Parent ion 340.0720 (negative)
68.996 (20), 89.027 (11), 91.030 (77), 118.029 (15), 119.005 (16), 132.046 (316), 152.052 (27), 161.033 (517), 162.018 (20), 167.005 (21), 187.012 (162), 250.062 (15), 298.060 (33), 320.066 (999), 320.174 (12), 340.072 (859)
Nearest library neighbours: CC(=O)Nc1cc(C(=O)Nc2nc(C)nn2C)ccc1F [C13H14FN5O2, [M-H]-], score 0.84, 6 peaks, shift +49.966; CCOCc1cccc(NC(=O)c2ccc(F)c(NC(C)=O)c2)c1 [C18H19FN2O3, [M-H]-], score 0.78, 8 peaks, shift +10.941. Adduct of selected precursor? [M-H]-. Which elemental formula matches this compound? C15H11F4N3O2. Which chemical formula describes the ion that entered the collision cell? C15H10F4N3O2-. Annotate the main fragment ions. 320.066 C15H9F3N3O2-, 161.033 C6H4F3N2-, 132.046 C8H6NO-. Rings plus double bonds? 10. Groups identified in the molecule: amide; benzene ring; pyridine; trifluoromethyl; aryl fluoride. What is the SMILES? CC(=O)Nc1cc(C(=O)Nc2cccc(C(F)(F)F)n2)ccc1F. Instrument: Bruker timsTOF Pro 2. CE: stepped 20/40/60 eV. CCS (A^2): 175.3.
